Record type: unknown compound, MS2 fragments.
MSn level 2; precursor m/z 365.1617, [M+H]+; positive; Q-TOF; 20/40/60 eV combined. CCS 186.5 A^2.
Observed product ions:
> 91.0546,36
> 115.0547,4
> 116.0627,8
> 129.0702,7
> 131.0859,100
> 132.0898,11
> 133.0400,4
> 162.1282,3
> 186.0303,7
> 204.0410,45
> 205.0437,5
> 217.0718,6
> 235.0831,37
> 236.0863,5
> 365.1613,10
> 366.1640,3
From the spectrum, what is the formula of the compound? C20H20N4O3
Annotation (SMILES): Cc1cc(C(=O)N(C)C2CCc3ccccc3C2)nc2nc(O)[nH]c(=O)c12
Proposed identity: 2-hydroxy-N,5-dimethyl-4-oxo-N-(1,2,3,4-tetrahydronaphthalen-2-yl)-3H,4H-pyrido[2,3-d]pyrimidine-7-carboxamide
